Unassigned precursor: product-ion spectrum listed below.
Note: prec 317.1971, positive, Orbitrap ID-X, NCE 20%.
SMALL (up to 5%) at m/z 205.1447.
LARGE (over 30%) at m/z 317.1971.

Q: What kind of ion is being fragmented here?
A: [M+H]+
Q: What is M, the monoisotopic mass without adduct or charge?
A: 316.1899
Q: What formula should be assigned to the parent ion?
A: C17H25N4O2+
Q: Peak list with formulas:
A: 205.1447 C11H17N4+
Q: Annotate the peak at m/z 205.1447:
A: C11H17N4+
Q: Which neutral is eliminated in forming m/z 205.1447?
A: C6H8O2
Q: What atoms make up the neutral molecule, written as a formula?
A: C17H24N4O2
Q: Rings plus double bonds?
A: 8
Q: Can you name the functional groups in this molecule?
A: amide, pyrrolidine
Q: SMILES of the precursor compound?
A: Cc1ccc(N2CC3CN(C(=O)C4CCOCC4)CC3C2)nn1
